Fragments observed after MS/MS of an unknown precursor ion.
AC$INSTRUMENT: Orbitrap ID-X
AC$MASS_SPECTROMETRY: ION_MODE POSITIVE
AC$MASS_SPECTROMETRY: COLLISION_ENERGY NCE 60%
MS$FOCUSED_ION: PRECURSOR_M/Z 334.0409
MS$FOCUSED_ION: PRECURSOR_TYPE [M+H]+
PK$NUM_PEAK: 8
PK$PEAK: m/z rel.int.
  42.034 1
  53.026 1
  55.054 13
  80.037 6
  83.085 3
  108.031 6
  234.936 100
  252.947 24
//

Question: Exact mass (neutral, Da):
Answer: 333.0338
Question: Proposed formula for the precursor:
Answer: C11H17IN3O+
Question: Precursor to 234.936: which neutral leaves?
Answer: C6H13N
Question: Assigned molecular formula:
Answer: C11H16IN3O
Question: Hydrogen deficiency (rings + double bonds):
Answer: 5
Question: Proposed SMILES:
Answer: Cn1cc(I)c(C(=O)NC2CCCCC2)n1
